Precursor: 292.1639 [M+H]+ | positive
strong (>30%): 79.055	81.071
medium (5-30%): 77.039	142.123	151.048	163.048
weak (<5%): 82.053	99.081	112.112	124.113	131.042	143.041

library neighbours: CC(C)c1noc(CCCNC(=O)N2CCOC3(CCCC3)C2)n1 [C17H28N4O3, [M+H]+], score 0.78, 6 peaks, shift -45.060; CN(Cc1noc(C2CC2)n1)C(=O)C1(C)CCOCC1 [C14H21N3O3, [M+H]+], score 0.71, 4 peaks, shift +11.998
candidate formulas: C10H21F4N3O2 (-1.3 ppm), C13H20F3N3O (+2.7 ppm), C11H25N5S2 (+5.1 ppm); 15 CHNOPSFCl formulas within 10 ppm
formula: C13H20F3N3O
fragments: 151.048 C5H6F3N2+; 142.123 C8H16NO+; 81.071 C6H9+
smiles: CN(Cc1nccn1CC(F)(F)F)C1CCCCC1O
instrument: Bruker timsTOF Pro 2
collision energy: 60 eV
ccs: 160.1
